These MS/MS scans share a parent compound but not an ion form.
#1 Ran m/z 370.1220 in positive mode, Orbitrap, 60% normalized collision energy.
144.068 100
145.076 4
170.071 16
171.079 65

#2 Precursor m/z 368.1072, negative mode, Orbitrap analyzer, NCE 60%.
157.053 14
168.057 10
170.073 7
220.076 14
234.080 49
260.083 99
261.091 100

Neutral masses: 369.1147 from 370.1220 as [M+H]+; 369.1145 from 368.1072 as [M-H]-.
{"formula": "C19H19N3O3S", "fragments": "from the [M-H]- precursor, 170.073 C10H8N3-; 168.057 C10H6N3-", "smiles": "c1cc(S(=O)(=O)Nc2cccc(-c3cccnc3)n2)ccc1OCCC"}
